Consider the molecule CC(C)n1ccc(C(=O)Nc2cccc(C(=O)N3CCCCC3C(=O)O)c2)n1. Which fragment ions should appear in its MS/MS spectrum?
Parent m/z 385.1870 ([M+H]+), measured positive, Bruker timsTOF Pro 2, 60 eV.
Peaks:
| Peak m/z | RelativeIntensity |
| --- | --- |
| 92.050 | 49 |
| 95.025 | 862 |
| 119.061 | 31 |
| 120.045 | 30 |
| 131.061 | 102 |
| 133.077 | 56 |
| 137.071 | 1000 |
| 143.061 | 24 |
| 158.071 | 73 |
| 159.056 | 21 |
| 161.071 | 93 |
| 168.058 | 47 |
| 169.076 | 22 |
| 171.056 | 24 |
| 186.067 | 186 |
| 200.119 | 36 |
| 210.103 | 53 |
| 256.109 | 23 |
CCS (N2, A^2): 201.3
